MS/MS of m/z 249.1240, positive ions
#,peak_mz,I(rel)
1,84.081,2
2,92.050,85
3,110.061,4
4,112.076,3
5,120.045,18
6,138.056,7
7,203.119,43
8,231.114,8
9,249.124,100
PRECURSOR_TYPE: [M+H]+
Neutral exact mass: 248.1161
Best-fit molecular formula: C13H16N2O3
Give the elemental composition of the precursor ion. C13H17N2O3+
What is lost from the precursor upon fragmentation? CH2O2 (formic acid (or H2O + CO)) to 203.119
Which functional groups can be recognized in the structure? carboxylic acid; amide; pyridine; pyrrolidine
Translate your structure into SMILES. Cc1cccc(C(=O)N2CCC(C)(C(=O)O)C2)n1
Can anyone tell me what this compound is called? 3-methyl-1-(6-methylpyridine-2-carbonyl)pyrrolidine-3-carboxylic acid
Instrument: Bruker timsTOF Pro 2
CE: stepped 20/40/60 eV
CCS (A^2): 154.4
